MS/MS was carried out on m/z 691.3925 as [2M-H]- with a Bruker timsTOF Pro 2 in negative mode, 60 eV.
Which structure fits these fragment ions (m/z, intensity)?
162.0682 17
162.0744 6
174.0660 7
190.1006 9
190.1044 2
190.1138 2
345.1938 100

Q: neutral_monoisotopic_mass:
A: 346.2005
Q: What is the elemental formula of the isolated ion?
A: C36H51N8O6-
Q: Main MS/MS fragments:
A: 345.1938 C18H25N4O3-; 190.1006 C10H12N3O-; 174.0660 C9H8N3O-; 162.0682 C8H8N3O-
Q: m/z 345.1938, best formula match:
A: C18H25N4O3-
Q: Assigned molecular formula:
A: C18H26N4O3
Q: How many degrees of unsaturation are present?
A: 8
Q: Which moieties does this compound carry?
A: amide; pyrazole; pyrimidine
Q: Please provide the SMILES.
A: Cc1nc2cc(O)nn2c(C)c1CCC(=O)NC1CC(C)OC(C)C1
